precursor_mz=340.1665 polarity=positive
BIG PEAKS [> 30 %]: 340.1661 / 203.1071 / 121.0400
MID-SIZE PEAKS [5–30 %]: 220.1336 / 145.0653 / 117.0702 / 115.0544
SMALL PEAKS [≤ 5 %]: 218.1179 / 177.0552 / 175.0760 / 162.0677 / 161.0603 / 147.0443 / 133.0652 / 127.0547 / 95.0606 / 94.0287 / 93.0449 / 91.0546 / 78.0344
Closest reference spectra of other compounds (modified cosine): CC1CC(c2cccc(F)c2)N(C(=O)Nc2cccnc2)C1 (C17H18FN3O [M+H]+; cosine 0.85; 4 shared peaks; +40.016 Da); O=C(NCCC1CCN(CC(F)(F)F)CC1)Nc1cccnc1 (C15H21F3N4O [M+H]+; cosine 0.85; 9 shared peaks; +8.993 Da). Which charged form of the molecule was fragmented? [M+H]+. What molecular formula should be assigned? C19H21N3O3. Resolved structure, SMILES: c1(NC(=O)N2CCCC2c2ccc3c(c2)OCCCO3)cccnc1. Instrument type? Bruker timsTOF Pro 2. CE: stepped 20/40/60 eV. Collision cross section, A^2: 184.9.
